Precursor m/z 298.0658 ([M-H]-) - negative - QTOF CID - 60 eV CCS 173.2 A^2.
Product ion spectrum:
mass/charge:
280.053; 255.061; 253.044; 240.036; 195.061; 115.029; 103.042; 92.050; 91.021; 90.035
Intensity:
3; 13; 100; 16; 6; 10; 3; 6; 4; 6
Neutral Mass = 299.0728
Precursor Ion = C15H12N3O2S-
Formula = C15H13N3O2S
Groups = amide, benzene ring, thiophene, pyrimidine
Smiles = O=C(N)c1cccc(-c2nc3sc(C)c(C)c3c(=O)[nH]2)c1
